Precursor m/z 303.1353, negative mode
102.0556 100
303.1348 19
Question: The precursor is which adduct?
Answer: [M-H]-
Question: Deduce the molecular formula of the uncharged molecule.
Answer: C16H20N2O4
Question: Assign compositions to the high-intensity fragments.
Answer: 102.0556 C4H8NO2-
Question: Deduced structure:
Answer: CCC(NC(=O)Cc1ccc(N2CCCC2=O)cc1)C(=O)O
Question: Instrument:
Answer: Bruker timsTOF Pro 2
Question: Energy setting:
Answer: stepped 20/40/60 eV
Question: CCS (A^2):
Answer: 184.7
